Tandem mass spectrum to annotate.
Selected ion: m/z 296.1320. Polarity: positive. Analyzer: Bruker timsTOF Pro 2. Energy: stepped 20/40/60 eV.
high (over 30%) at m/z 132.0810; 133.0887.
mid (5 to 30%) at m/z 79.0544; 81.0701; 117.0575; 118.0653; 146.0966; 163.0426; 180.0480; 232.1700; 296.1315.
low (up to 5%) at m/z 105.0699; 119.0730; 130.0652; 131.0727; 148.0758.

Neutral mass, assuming [M+H]+: 296.1320 - 1.0073 = 295.1247 Da.
Formula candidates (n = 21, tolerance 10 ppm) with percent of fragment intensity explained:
C13H15F2N5O +0.9 ppm, 92%
C15H19ClFN3 -1.5 ppm, 88%
C15H21NO3S +1.7 ppm, 100%
C16H14FN5 +4.7 ppm, 88%
C15H18FNO4 +9.3 ppm, 92%
Fragment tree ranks C15H21NO3S first (+1.7 ppm, RDBE 6).
Annotated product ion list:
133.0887 C9H11N+, loss of C6H11O3S
132.0810 C9H10N+, loss of C6H12O3S
118.0653 C8H8N+, loss of C7H14O3S
117.0575 C8H7N+, loss of C7H15O3S
81.0701 C6H9+, loss of C9H13NO3S
Parts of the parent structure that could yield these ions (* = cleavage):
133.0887 *N1CCc2ccc(C)cc21
132.0810 *N1CCc2ccc(C)cc21
118.0653 *c1ccc2c(c1)N(*)CC2
117.0575 *c1ccc2c(c1)N(*)CC2
Matched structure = 6-methyl-1-[2-(oxolan-2-yl)ethanesulfonyl]-2,3-dihydro-1H-indole, C15H21NO3S, Cc1ccc2c(c1)N(S(=O)(=O)CCC1CCCO1)CC2
